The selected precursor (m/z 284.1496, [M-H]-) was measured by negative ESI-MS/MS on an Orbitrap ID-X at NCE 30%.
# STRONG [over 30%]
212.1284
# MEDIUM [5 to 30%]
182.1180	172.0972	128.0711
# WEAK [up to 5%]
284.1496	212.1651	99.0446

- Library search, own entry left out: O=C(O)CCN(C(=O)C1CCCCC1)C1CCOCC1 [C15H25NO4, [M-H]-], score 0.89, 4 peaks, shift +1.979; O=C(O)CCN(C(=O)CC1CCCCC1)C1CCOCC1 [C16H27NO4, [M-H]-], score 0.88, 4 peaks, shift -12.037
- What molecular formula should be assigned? C14H23NO5
- Identify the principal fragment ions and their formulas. 212.1284 C11H18NO3-; 182.1180 C10H16NO2-; 172.0972 C8H14NO3-; 128.0711 C6H10NO2-
- Detected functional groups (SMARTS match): carboxylic acid, amide
- Report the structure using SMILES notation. O=C(O)CCN(CC1CCCO1)C(=O)C1CCCOC1
